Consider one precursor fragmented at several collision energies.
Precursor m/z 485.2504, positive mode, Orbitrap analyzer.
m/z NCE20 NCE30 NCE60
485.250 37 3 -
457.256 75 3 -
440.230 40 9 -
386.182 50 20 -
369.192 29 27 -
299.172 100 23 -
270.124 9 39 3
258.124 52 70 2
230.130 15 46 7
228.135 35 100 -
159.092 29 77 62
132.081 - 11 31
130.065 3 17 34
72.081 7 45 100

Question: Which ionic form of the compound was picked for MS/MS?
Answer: [M+H]+
Question: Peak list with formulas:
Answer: 457.256 C23H33N6O4+, 159.092 C10H11N2+, 132.081 C9H10N+, 130.065 C9H8N+, 72.081 C4H10N+
Question: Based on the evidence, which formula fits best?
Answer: C24H32N6O5
Question: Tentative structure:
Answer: CC1NC(=O)CNC(=O)C(C(C)C)NC(=O)C(C)NC(=O)C(Cc2c[nH]c3ccccc23)NC1=O
